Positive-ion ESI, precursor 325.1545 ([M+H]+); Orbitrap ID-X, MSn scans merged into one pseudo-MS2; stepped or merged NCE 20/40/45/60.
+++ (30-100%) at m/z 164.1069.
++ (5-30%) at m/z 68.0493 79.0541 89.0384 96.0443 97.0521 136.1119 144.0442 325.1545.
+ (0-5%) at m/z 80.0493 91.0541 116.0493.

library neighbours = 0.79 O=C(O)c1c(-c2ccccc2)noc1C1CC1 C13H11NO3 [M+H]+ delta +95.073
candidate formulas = C17H22F2N2S (+0.1 ppm), C19H20N2O3 (-0.5 ppm), C11H24N4O5S (+1.5 ppm); 21 CHNOPSFCl formulas within 5 ppm
formula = C19H20N2O3
smiles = O=C(OC1CC2CC3CC(C1)N2CC3=O)c1c[nH]c2ccccc12
name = dolasetron
